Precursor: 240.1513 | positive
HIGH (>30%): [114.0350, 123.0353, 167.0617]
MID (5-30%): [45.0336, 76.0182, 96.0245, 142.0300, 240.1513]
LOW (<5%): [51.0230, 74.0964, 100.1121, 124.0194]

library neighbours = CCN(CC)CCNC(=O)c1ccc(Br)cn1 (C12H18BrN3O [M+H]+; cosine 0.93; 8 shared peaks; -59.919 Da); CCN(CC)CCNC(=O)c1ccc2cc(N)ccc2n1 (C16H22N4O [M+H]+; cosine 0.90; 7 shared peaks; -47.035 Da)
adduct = [M+H]+
formula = C12H18FN3O
precursor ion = C12H19FN3O+
fragments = 167.0617 C8H8FN2O+, 124.0194 C6H3FNO+, 123.0353 C6H4FN2+, 100.1121 C6H14N+, 96.0245 C5H3FN+, 76.0182 C5H2N+
neutral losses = C4H11N (diethylamine) to 167.0617
rdbe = 5
smiles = C(C)N(CC)CCNC(=O)c1ccc(F)cn1
name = Melanin probe-1
instrument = Orbitrap ID-X, MSn scans merged into one pseudo-MS2
collision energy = NCE 20/30/40/60 merged
